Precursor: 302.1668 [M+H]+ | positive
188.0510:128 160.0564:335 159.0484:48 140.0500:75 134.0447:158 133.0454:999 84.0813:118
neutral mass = 301.1590
formula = C17H20FN3O
fragments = 188.0510 C11H7FNO+, 160.0564 C10H7FN+, 159.0484 C10H6FN+, 140.0500 C10H6N+, 84.0813 C5H10N+
groups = amide; secondary amine; benzene ring; piperidine; aryl fluoride
smiles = CNC1CCN(C(=O)c2c[nH]cc2-c2ccc(F)cc2)CC1
name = 1-[4-(4-fluorophenyl)-1H-pyrrole-3-carbonyl]-N-methylpiperidin-4-amine
instrument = Bruker timsTOF Pro 2
collision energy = 60 eV
ccs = 163.6
